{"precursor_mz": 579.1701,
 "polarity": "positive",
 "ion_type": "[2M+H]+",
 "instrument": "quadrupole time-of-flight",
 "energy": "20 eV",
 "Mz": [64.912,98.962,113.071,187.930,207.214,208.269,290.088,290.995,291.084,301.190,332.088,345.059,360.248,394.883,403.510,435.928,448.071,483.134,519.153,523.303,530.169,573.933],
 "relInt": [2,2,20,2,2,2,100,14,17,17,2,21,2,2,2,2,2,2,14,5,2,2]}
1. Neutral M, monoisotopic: 289.0806
2. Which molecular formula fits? C12H19NO3S2
